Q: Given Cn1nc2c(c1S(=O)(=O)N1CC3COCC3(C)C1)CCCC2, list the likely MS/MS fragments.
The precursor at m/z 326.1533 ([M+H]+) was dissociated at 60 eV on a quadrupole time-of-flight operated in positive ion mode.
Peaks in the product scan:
peaks:
  137.1078: 20  # C8H13N2+
  135.0923: 100  # C8H11N2+
  121.0767: 70  # C7H9N2+
  108.0814: 12  # C7H10N+
  108.0684: 53  # C6H8N2+
  107.0609: 56  # C6H7N2+
  95.0609: 33  # C5H7N2+
  94.0656: 41  # C6H8N+
  93.0453: 32  # C5H5N2+
  81.0578: 24  # C5H7N+
  80.0500: 17  # C5H6N+
  77.0393: 12  # C6H5+
CCS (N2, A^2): 169.8
